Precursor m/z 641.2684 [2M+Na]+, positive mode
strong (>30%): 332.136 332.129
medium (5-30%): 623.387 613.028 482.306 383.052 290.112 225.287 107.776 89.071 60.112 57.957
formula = C16H23NO3S
fragments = 332.129 C16H23NNaO3S+
instrument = Bruker timsTOF Pro 2
collision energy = 60 eV
ccs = 252.2
